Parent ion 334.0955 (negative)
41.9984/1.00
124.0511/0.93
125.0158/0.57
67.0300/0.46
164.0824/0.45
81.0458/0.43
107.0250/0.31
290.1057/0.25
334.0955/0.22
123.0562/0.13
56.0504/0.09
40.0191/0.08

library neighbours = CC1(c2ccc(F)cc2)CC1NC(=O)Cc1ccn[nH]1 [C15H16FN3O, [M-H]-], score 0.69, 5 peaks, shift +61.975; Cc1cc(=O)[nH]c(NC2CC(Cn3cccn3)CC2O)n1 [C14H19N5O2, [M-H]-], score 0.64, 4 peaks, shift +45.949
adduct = [M-H]-
candidate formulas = C16H18ClN3O3 (-2.7 ppm), C9H23ClN3O6P (+4.4 ppm), C14H17ClF3N3O (+4.6 ppm); 35 CHNOPSFCl formulas within 5 ppm
formula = C16H18ClN3O3
precursor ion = C16H17ClN3O3-
fragments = 125.0158 C7H6Cl-; 124.0511 C5H6N3O-; 41.9984 CNO-
diagnostic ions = 41.9984 = cyanate
rdbe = 9
smiles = CC(C)(Cc1ccccc1Cl)NC(=O)Cn1ccc(C(=O)O)n1
instrument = Orbitrap ID-X, MSn scans merged into one pseudo-MS2
collision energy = merged NCE 20/30/40/60
